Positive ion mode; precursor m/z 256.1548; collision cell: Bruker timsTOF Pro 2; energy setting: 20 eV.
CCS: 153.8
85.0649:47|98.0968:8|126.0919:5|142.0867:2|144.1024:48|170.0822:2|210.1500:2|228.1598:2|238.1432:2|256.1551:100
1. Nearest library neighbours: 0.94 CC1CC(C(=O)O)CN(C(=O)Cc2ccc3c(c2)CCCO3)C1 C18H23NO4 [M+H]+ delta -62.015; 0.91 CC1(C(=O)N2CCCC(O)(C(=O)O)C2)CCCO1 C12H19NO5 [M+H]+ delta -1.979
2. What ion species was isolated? [M+H]+
3. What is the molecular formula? C13H21NO4
4. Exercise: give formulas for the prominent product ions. 144.1024 C7H14NO2+, 98.0968 C6H12N+, 85.0649 C5H9O+
5. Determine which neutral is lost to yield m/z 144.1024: C6H8O2
6. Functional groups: carboxylic acid, amide, pyrrolidine
7. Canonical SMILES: O1CCC(C)C1C(=O)N1CC(C)C(C)(C(=O)O)C1
